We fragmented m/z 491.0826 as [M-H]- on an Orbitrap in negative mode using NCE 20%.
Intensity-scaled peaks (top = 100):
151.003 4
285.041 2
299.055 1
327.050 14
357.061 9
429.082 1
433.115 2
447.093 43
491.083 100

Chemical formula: C22H20O13
Structure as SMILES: Cc1c(C(=O)O)c(O)cc2c1C(=O)c1c(O)c(C3OC(CO)C(O)C(O)C3O)c(O)c(O)c1C2=O
Identity: Carminic acid
